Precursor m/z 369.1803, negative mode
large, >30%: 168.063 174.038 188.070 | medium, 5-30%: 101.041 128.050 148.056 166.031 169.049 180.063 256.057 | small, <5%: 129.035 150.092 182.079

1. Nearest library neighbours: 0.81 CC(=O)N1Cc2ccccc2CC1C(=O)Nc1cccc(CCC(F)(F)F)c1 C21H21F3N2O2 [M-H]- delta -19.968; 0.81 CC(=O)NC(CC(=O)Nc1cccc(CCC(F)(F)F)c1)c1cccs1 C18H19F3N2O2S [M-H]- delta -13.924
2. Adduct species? [M-H]-
3. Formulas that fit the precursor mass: C15H31ClN2O6 (+1.4 ppm), C19H25F3N2O2 (+2.1 ppm), C21H32ClFS (-5.8 ppm); 65 CHNOPSFCl formulas within 10 ppm
4. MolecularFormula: C19H25F3N2O2
5. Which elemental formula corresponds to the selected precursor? C19H24F3N2O2-
6. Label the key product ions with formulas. 188.070 C9H9F3N-; 180.063 C10H8F2N-; 168.063 C9H8F2N-; 150.092 C9H12NO-; 148.056 C9H7FN-; 128.050 C9H6N-
7. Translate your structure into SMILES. O=C(Nc1cccc(CCC(F)(F)F)c1)C1COCCN1C1CCCC1
8. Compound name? 4-cyclopentyl-N-[3-(3,3,3-trifluoropropyl)phenyl]morpholine-3-carboxamide
9. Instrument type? Bruker timsTOF Pro 2
10. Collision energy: 60 eV
11. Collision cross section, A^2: 202.1
